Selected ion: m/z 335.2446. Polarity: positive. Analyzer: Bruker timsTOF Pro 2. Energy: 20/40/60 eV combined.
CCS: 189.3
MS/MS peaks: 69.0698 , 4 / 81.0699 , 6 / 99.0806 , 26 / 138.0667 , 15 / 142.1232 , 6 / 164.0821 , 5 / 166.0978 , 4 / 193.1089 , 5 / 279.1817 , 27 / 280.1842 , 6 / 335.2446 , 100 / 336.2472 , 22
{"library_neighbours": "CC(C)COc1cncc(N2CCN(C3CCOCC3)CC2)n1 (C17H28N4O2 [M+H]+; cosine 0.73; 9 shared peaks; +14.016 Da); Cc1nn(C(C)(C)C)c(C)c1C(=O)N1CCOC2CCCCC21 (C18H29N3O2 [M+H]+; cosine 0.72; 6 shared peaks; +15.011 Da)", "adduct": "[M+H]+", "formula": "C18H30N4O2", "fragments": "279.1817 C14H23N4O2+, 193.1089 C9H13N4O+, 164.0821 C8H10N3O+, 142.1232 C8H16NO+, 138.0667 C6H8N3O+, 99.0806 C6H11O+, 81.0699 C6H9+, 69.0698 C5H9+", "groups": "tertiary amine, piperazine", "smiles": "CC(C)COc1cncc(N2CCN(CC3CCOCC3)CC2)n1"}
